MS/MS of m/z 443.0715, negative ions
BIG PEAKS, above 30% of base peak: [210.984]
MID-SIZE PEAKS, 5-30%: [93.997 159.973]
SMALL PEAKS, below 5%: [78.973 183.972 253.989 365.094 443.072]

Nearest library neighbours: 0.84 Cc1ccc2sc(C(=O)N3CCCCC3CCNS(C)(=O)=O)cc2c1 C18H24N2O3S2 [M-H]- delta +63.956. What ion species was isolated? [M-H]-. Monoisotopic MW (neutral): 444.0790. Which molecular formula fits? C18H22Cl2N4O3S. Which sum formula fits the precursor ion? C18H21Cl2N4O3S-. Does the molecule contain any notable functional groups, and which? amide, sulfonamide, benzene ring, pyrazole, aryl chloride. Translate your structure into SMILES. CS(=O)(=O)NC1(CNC(=O)c2ccn(-c3ccc(Cl)c(Cl)c3)n2)CCCCC1. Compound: 1-(3,4-dichlorophenyl)-N-[(1-methanesulfonamidocyclohexyl)methyl]-1H-pyrazole-3-carboxamide. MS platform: Bruker timsTOF Pro 2. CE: 40 eV. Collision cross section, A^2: 206.5.
